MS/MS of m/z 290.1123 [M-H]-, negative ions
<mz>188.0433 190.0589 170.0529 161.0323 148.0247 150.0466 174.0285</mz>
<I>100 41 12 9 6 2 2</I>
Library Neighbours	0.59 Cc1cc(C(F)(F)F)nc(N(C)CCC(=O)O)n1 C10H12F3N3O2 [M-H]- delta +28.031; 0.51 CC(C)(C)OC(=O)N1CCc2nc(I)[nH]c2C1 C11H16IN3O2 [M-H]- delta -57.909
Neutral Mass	291.1195
Candidate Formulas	C12H16F3N3O2 (+0.4 ppm), C14H20ClF2NO (-2.0 ppm), C10H21N5OS2 (+2.8 ppm), C7H17ClF3N7 (+3.3 ppm), C15H15F2N3O (+4.3 ppm); 11 CHNOPSFCl formulas within 5 ppm
Formula	C12H16F3N3O2
Fragments	190.0589 C7H7F3N3-, 188.0433 C7H5F3N3-, 170.0529 C7H6F2N3-, 148.0247 C5H3F3N2-
Neutral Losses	C5H8O2 (a Boc group, as isobutene + CO2) to 190.0589
Rdbe	5
Smiles	CC(C)(C)OC(=O)N1CCc2c(C(F)(F)F)n[nH]c2C1
Instrument	Orbitrap ID-X
Collision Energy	NCE 60
